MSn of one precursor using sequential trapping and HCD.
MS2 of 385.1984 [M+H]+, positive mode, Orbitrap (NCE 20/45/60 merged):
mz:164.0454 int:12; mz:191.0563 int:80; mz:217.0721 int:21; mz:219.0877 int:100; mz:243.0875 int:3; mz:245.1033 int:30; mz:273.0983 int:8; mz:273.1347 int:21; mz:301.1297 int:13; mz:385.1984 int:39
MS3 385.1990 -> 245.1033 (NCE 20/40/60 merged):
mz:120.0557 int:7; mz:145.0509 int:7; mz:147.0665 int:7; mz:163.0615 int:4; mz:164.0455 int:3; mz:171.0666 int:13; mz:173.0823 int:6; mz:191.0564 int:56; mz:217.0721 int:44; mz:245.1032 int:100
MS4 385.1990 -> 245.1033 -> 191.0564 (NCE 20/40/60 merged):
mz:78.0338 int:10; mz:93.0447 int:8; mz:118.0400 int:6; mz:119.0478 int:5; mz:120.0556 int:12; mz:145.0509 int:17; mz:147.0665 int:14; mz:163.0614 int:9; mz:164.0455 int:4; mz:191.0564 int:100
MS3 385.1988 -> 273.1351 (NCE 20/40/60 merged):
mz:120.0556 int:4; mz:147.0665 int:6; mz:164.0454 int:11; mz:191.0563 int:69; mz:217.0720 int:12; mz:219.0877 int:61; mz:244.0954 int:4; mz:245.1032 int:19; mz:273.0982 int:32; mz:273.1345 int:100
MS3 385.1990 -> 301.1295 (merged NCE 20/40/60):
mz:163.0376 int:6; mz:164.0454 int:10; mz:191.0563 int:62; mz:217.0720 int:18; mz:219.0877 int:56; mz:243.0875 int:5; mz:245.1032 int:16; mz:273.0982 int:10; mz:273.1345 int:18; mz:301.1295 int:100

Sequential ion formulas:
C19H25N6O3+ -(C7H12N2O)-> C12H13N4O2+ -(C4H6)-> C8H7N4O2+
C19H25N6O3+ -(C5H8N2O)-> C14H17N4O2+
Formula: C19H24N6O3
Smiles: CCn1c(N2CCC(c3nc(C(C)C)no3)CC2)nc2cc(C(=O)O)cnc21
Name: 3-ethyl-2-{4-[3-(propan-2-yl)-1,2,4-oxadiazol-5-yl]piperidin-1-yl}-3H-imidazo[4,5-b]pyridine-6-carboxylic acid
